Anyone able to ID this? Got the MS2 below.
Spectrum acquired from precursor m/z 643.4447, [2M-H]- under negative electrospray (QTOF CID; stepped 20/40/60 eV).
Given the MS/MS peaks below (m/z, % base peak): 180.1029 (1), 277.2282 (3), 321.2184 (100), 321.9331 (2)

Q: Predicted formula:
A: C18H30N2O3
Q: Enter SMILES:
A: C12CCCCC1CC(C(=O)O)N2CC(=O)NC1CCCCCC1
Q: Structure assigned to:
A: 1-[(cycloheptylcarbamoyl)methyl]-octahydro-1H-indole-2-carboxylic acid
